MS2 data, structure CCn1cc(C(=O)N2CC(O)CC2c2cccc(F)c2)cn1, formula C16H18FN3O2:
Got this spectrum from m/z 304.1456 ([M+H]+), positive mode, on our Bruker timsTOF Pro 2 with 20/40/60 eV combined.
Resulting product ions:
68.0136 ... 28 = C3H2NO+
95.0242 ... 529 = C4H3N2O+
95.0346 ... 70
123.0558 ... 655 = C6H7N2O+
147.0624 ... 24 = C10H8F+
286.1326 ... 27
304.1461 ... 999 = C16H19FN3O2+
